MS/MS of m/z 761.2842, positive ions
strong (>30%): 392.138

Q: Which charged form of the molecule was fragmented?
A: [2M+Na]+
Q: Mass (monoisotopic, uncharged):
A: 369.1489
Q: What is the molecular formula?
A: C20H20FN3O3
Q: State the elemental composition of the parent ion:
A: C40H40F2N6NaO6+
Q: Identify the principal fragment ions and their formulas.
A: 392.138 C20H20FN3NaO3+
Q: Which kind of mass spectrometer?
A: Bruker timsTOF Pro 2
Q: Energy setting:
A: 40 eV
Q: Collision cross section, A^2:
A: 264.0
